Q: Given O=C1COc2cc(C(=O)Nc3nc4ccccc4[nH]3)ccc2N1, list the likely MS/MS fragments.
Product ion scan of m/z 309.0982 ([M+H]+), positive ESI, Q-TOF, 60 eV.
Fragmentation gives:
{(65.040 : 4) "C5H5+";(77.040 : 11) "C6H5+";(78.035 : 26) "C5H4N+";(92.051 : 69) "C6H6N+";(93.034 : 6) "C6H5O+";(102.034 : 4) "C7H4N+";(105.034 : 14) "C7H5O+";(106.030 : 94) "C6H4NO+";(119.037 : 3);(120.045 : 30) "C7H6NO+";(134.072 : 38) "C7H8N3+";(148.040 : 100) "C8H6NO2+";(160.053 : 2);(176.036 : 66) "C9H6NO3+"}
